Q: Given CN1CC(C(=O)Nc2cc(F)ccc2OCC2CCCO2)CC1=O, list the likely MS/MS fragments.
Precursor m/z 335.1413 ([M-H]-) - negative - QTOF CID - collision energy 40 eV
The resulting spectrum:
152.0154 (100)
125.0285 (57)
210.0935 (6)
CCS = 180.5
